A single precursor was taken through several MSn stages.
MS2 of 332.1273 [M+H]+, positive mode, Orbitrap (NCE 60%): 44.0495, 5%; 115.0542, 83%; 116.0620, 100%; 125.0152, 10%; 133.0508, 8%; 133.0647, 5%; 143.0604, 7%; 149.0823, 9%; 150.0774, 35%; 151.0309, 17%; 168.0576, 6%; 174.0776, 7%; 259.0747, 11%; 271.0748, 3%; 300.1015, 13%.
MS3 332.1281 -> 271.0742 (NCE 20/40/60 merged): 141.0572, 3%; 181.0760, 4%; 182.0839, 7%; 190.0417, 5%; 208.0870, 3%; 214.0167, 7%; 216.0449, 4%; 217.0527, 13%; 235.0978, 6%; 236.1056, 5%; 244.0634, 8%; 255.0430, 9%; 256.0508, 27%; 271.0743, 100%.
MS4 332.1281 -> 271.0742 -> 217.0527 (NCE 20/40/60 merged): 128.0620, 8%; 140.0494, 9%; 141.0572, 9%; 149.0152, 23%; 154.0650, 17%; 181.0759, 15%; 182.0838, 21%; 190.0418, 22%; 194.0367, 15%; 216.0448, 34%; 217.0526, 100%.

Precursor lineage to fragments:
C16H19ClN5O+ -(C2H7NO)-> C14H12ClN4+ -(C2H2N2)-> C12H10ClN2+
Which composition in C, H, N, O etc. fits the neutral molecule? C16H18ClN5O. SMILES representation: c12cnn(C)c1ncnc2NCC(C)(OC)c1cccc(Cl)c1.
